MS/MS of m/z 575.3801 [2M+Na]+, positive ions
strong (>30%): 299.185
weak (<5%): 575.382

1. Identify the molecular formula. C15H24N4O
2. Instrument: Bruker timsTOF Pro 2
3. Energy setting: 20 eV
4. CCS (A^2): 239.4
